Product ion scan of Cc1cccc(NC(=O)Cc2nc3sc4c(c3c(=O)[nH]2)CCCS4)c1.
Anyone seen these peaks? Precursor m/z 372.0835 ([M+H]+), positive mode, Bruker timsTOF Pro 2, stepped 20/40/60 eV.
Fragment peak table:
mz,intensity,formula
372.0838,42,C18H18N3O2S2+
265.0105,18,C11H9N2O2S2+
239.0119,11,
237.0157,100,C10H9N2OS2+
204.0358,4,C10H8N2OS+
195.0052,19,C8H7N2S2+
191.9946,4,
177.9785,5,
162.0251,20,C8H6N2S+
108.0810,6,C7H10N+
